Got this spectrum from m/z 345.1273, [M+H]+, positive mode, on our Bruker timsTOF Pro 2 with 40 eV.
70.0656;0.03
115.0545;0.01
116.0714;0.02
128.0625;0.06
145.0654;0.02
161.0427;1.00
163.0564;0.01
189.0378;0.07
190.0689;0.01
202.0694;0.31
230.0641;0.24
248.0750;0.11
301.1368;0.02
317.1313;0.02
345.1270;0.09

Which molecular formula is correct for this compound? C18H20N2O3S
Are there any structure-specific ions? 70.0656 = pyrrolinium (proline/pyrrolidine immonium)
Predicted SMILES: Cc1ccc(-c2nc(C)sc2CC(=O)N2CCCC2C(=O)O)cc1
